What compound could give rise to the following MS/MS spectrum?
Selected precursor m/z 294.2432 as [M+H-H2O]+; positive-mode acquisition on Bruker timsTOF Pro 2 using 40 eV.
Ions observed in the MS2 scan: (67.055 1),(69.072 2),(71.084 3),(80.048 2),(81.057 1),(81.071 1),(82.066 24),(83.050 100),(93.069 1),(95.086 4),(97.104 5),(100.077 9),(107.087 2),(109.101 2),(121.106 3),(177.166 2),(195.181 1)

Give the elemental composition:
C18H33NO3
Inferred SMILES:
CC(C)(CC)C1CCC(CC(=O)NCC2(O)CCOC2)CC1
